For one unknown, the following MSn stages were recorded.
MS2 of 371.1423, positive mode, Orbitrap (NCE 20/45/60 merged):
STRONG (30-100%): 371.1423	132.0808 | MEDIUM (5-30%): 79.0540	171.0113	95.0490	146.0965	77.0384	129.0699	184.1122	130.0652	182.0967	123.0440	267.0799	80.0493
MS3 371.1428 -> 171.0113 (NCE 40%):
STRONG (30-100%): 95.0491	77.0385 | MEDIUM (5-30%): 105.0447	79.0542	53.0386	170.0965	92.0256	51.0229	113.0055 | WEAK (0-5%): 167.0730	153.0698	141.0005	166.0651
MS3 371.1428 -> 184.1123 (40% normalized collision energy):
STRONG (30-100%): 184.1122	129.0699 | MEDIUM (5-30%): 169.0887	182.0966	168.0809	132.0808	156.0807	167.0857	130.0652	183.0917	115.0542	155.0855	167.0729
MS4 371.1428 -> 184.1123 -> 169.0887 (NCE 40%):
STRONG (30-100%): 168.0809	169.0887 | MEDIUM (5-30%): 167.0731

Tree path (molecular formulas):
C20H23N2O3S+ -(C13H16N2)-> C7H7O3S+
C20H23N2O3S+ -(C7H9NO3S)-> C13H14N+ -(CH3)-> C12H11N+
Which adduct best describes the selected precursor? [M+H]+. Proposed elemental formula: C20H22N2O3S. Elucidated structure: COc1ccccc1S(=O)(=O)NCC#CCN1CCc2ccccc2C1.
